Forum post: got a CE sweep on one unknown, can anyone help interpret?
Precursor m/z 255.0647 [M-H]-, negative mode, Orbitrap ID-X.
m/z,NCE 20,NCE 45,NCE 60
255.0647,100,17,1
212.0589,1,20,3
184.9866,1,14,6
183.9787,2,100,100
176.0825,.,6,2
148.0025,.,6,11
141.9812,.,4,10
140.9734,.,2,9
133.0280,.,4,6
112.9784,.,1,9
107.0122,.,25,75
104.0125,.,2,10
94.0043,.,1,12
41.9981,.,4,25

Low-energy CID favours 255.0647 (C10H12ClN4O2-), whereas high-energy CID favours 183.9787 (C5HClN4O2-).
- Note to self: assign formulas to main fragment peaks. 184.9866 C5H2ClN4O2-; 183.9787 C5HClN4O2-; 148.0025 C5N4O2-; 104.0125 C4N4-; 41.9981 CNO-
- Formula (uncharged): C10H13ClN4O2
- Compound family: Imidazopyrimidines / Purines and purine derivatives
- Enter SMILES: c1(Cl)nc2c([nH]1)c(=O)[nH]c(=O)n2CCCCC
